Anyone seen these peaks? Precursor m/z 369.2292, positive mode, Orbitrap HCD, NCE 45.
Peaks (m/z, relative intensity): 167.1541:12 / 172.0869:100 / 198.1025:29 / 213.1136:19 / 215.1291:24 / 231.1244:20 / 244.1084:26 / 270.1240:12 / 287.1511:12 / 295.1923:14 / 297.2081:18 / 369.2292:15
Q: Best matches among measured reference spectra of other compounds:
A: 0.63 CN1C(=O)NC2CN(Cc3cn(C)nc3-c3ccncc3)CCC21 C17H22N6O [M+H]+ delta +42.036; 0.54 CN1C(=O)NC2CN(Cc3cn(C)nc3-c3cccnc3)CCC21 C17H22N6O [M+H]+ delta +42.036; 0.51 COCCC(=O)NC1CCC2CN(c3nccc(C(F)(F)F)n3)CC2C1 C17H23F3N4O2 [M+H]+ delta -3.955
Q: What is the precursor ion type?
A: [M+H]+
Q: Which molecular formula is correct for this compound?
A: C21H28N4O2
Q: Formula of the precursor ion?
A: C21H29N4O2+
Q: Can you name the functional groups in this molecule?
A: ester, tertiary amine, benzene ring, piperazine, pyrimidine
Q: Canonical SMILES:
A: c1ccc2c(N3CCN(C4CCCCC4)CC3)nc(C(=O)OCC)nc2c1
